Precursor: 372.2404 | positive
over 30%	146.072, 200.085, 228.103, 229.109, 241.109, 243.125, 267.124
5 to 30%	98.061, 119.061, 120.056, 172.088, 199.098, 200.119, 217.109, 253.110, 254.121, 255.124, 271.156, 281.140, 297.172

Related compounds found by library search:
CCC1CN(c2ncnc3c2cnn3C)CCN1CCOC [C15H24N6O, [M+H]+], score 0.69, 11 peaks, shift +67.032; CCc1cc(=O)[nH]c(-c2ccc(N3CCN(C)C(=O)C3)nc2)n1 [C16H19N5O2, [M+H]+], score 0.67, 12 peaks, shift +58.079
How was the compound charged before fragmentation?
[M+H]+
Formula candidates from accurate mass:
C15H32F3N5S (+0.2 ppm), C20H29N5O2 (+2.7 ppm), C16H34FNO7 (+3.2 ppm); 30 CHNOPSFCl formulas within 10 ppm
State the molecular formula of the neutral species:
C20H29N5O2
Main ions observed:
281.140 C16H17N4O+, 267.124 C15H15N4O+, 253.110 C14H13N4O+, 243.125 C13H15N4O+, 241.109 C13H13N4O+, 229.109 C12H13N4O+, 200.119 C12H14N3+, 146.072 C8H8N3+
Report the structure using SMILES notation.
CCc1cc(=O)[nH]c(-c2ccc(N3CCN(CCOC)C(CC)C3)nc2)n1
MS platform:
Bruker timsTOF Pro 2
Collision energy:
60 eV
CCS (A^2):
198.3
